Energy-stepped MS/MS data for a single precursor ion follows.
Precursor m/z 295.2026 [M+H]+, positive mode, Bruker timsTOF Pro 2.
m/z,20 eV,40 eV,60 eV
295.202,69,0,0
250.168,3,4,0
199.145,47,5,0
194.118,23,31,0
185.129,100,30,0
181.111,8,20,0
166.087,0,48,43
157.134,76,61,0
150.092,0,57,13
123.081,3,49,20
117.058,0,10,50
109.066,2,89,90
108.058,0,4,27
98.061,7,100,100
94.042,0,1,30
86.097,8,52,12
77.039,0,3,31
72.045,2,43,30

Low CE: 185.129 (C9H17N2O2+) most intense. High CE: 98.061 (C5H8NO+) most intense.
1. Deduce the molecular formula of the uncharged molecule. C16H26N2O3
2. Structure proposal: CCc1ccc(C2COCCN2CC(=O)NCC(C)C)o1
